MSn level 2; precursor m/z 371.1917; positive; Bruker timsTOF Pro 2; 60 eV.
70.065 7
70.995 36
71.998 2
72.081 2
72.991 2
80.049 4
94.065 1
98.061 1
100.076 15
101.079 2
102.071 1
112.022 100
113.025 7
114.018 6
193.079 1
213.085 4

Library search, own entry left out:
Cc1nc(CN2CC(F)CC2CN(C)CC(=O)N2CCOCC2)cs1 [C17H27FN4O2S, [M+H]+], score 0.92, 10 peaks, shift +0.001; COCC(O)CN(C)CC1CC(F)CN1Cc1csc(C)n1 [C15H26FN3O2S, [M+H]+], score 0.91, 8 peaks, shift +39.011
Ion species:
[M+H]+
Exact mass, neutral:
370.1839
From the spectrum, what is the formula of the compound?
C17H27FN4O2S
Annotated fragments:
213.085 C10H14FN2S+; 112.022 C5H6NS+; 100.076 C5H10NO+; 80.049 C5H6N+; 70.065 C4H8N+
What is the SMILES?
Cc1nc(CN2CC(F)CC2CN(C)C(=O)C2CN(C)CCO2)cs1
